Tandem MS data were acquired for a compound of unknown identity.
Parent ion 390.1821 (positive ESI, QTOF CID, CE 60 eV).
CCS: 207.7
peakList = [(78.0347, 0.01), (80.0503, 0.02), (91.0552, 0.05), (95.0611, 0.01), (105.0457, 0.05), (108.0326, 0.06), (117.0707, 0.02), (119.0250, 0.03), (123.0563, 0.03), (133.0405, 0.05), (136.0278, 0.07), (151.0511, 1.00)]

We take [M+H]+, so the intact neutral weighs 390.1821 - 1.0073 = 389.1748 Da.
91 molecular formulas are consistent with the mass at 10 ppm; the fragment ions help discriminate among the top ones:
C20H24FN3O4 -0.7 ppm, 100%
C23H23N3O3 +2.3 ppm, 100%
C13H21F2N9O3 +3.3 ppm, 100%
Parsimony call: C23H23N3O3 (+2.3 ppm, RDBE 14) beats C20H24FN3O4, which covers the fragments equally but needs more heteroatom kinds.
Annotated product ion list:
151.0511 C7H7N2O2+, loss of C16H17NO
136.0278 C6H4N2O2+, loss of C17H20NO
133.0405 C7H5N2O+, loss of C16H19NO2
108.0326 C5H4N2O+, loss of C18H20NO2
105.0457 C6H5N2+, loss of C17H19NO3
91.0552 C7H7+, loss of C16H17N3O3; benzyl/tropylium
Hence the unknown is Cn1cc(NC(=O)C(=O)NC(CCc2ccccc2)c2ccccc2)ccc1=O, corresponding to C23H23N3O3.
